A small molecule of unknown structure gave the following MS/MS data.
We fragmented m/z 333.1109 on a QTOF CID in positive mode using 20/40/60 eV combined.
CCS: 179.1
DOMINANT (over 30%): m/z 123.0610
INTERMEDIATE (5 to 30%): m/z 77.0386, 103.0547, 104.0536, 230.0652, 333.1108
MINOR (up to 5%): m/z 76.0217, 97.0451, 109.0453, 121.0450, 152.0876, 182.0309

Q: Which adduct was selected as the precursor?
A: [M+H]+
Q: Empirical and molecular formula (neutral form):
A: C14H21FN2O2S2
Q: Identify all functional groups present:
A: secondary amine, sulfonamide, thioether, benzene ring, aryl fluoride
Q: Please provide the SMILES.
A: c1cc(C)c(CNCCS(=O)(=O)N2CCSCC2)cc1F
